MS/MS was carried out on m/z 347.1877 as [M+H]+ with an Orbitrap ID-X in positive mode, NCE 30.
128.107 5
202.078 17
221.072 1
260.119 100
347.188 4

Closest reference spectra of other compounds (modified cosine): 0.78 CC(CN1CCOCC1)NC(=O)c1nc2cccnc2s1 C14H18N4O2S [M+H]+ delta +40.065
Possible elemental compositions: C18H23FN4O2 (-0.2 ppm), C11H23FN10S (-2.2 ppm), C17H30O5S (-2.8 ppm); 22 CHNOPSFCl formulas within 5 ppm
Which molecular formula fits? C18H23FN4O2
Which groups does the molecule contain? amide; tertiary amine; benzene ring; morpholine; aryl fluoride
Molecular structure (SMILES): Cc1nc2cc(F)cc(C(=O)NC(C)CN3CCOCC3)c2nc1C
